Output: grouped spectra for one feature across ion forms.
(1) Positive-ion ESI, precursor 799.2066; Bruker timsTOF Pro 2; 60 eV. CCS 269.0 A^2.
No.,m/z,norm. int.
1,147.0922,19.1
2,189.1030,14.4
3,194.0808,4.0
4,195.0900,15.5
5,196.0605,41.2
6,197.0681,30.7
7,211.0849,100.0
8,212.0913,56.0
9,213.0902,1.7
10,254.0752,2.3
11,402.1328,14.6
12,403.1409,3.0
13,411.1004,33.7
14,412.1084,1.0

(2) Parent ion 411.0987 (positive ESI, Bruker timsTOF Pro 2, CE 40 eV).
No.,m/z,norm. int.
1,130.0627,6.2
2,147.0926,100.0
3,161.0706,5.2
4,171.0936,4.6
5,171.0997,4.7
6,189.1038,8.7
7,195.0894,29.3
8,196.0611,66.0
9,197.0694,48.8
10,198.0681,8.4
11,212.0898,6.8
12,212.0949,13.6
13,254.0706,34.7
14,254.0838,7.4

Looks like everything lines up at 388.1087 from 799.2066 as [2M+Na]+; 388.1095 from 411.0987 as [M+Na]+ neutral.
Q: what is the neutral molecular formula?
C19H20N2O5S
Give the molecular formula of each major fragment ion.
from the [M+Na]+ precursor, 197.0694 C10H10N2NaO+, 195.0894 C11H12N2Na+, 161.0706 C9H9N2O+, 147.0926 C9H11N2+, 130.0627 C7H9NNa+
SMILES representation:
COC(=O)c1ccc(S(=O)(=O)N2CCCc3cccc(NC(C)=O)c32)cc1
Which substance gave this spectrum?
methyl 4-[(8-acetamido-1,2,3,4-tetrahydroquinolin-1-yl)sulfonyl]benzoate
